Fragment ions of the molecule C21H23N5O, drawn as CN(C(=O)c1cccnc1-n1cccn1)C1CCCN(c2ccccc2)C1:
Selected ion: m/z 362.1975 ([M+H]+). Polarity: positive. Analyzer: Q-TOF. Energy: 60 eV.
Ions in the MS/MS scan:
s [> 30 %] at m/z 117.0468 [C7H5N2+], 172.0514 [C9H6N3O+].
m [5–30 %] at m/z 77.0398 [C6H5+], 90.0354 [C6H4N+], 104.0505 [C7H6N+], 116.0507 [C8H6N+], 118.0658 [C8H8N+], 130.0660 [C9H8N+], 132.0818 [C9H10N+], 144.0565 [C8H6N3+], 145.0403 [C8H5N2O+], 158.0973 [C11H12N+], 160.1130 [C11H14N+].
w [≤ 5 %] at m/z 78.0364 [C5H4N+], 89.0397 [C7H5+], 103.0302 [C6H3N2+], 106.0662 [C7H8N+], 144.0808 [C10H10N+], 154.0408 [C9H4N3+].
Collision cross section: 182.4
